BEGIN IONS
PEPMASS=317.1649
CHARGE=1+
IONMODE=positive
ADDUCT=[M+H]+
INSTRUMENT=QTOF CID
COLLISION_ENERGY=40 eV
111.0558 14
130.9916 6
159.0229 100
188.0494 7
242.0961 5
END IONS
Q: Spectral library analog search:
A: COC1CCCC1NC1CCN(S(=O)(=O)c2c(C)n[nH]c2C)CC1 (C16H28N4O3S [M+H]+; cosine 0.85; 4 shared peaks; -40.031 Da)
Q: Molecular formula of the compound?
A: C13H24N4O3S
Q: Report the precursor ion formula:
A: C13H25N4O3S+
Q: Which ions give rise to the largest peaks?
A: 242.0961 C10H16N3O2S+; 188.0494 C6H10N3O2S+; 130.9916 C3H3N2O2S+
Q: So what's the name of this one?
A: 3-({1-[(1-ethyl-1H-pyrazol-5-yl)sulfonyl]piperidin-4-yl}oxy)propan-1-amine
Q: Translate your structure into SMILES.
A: C(N)CCOC1CCN(S(=O)(=O)c2ccnn2CC)CC1
